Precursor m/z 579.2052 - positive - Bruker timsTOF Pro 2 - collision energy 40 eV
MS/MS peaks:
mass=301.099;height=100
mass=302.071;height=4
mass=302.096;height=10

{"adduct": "[2M+Na]+", "formula": "C14H18N2O2S"}
